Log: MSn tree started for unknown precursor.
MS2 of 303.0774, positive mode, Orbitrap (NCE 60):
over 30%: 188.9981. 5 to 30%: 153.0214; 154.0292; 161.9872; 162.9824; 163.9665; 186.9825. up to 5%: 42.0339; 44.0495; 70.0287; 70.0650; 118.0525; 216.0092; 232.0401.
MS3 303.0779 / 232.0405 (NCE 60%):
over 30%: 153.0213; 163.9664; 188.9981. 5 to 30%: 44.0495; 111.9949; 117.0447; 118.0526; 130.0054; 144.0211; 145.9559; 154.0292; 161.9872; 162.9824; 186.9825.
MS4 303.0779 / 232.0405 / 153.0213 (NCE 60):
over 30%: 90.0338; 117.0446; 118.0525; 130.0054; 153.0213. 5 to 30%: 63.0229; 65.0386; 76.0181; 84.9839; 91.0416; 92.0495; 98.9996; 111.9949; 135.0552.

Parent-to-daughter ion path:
C12H17Cl2N4O+, minus C3H5NO gives C9H12Cl2N3+, minus C2H6ClN gives C7H6ClN2+
{"adduct": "[M+H]+", "formula": "C12H16Cl2N4O", "smiles": "C1CN(C(=O)NCC)CCN1c1ncc(Cl)cc1Cl"}
